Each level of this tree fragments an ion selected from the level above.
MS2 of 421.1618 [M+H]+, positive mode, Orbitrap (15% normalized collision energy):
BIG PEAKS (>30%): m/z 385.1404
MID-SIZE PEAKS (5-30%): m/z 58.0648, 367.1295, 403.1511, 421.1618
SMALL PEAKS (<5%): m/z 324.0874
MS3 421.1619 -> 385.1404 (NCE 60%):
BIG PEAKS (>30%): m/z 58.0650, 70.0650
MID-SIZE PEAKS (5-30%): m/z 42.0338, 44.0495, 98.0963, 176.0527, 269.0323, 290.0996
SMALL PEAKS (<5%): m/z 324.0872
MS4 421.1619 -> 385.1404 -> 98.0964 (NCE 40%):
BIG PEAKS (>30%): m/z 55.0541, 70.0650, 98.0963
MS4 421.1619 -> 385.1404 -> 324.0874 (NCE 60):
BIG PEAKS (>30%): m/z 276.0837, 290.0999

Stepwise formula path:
C21H29N2O3S2+ -(H4O2)-> C21H25N2OS2+ -(C15H13NOS2)-> C6H12N+
C21H29N2O3S2+ -(H4O2)-> C21H25N2OS2+ -(C2H7NO)-> C19H18NS2+
formula	C21H28N2O3S2
smiles	CN1CCC(O)(c2ccsc2C(=O)c2sccc2C2(O)CCN(C)CC2)CC1
